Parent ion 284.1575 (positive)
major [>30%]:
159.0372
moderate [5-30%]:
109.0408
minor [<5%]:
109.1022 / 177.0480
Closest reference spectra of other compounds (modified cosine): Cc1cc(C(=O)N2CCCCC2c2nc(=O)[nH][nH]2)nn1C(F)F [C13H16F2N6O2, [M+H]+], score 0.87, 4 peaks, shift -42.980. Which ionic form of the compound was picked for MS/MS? [M+H-H2O]+. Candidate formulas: C14H21F2N3O2 (+2.0 ppm), C13H26ClF2NO2 (-4.1 ppm), C17H20FN3O (+5.8 ppm), C16H28ClNS (-7.7 ppm), C13H23N3O5 (-9.9 ppm); 20 CHNOPSFCl formulas within 10 ppm. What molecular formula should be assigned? C14H21F2N3O2. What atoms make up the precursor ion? C14H20F2N3O+. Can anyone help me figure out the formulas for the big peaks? 159.0372 C6H5F2N2O+; 109.0408 C5H5N2O+. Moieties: amide, alcohol, pyrazole. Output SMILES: Cc1cc(C(=O)NCC2(O)CCCC2(C)C)nn1C(F)F. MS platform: Bruker timsTOF Pro 2. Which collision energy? 40 eV. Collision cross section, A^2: 165.4.
